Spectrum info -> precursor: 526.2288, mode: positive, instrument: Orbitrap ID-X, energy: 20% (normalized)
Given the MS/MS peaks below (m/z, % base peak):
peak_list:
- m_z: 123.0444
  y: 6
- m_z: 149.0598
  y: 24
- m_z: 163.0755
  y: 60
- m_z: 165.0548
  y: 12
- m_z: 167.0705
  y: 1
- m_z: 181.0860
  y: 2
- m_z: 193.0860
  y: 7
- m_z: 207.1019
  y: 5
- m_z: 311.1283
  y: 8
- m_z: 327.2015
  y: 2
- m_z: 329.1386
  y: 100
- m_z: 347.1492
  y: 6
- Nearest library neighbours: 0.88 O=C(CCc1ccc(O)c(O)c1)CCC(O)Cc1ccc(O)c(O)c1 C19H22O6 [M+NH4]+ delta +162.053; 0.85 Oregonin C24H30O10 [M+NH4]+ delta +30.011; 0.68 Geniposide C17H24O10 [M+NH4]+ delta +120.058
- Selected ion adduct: [M+NH4]+
- Formulas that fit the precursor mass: C29H33ClN2O2S (-0.3 ppm), C25H32O11 (+1.0 ppm), C24H35F3O4S2 (+4.1 ppm), C22H38ClN2O5PS (+4.4 ppm), C35H28N2S (-4.6 ppm); 186 CHNOPSFCl formulas within 5 ppm
- What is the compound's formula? C25H32O11
- Key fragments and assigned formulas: 329.1386 C19H21O5+; 311.1283 C19H19O4+; 165.0548 C9H9O3+; 163.0755 C10H11O2+; 149.0598 C9H9O2+
- What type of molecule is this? Linear diarylheptanoids
- NPClassifier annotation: Shikimates and Phenylpropanoids; Diarylheptanoids
- Propose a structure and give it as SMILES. O=C(CCc1ccc(O)c(O)c1)CC(CCc1ccc(O)c(O)c1)OC1OC(CO)C(O)C(O)C1O
- Any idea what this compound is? Hirsutanonol5-O-glucoside
- Reported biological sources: Alnus serrulatoides, Alnus japonica, Alnus rubra, Alnus hirsuta and others
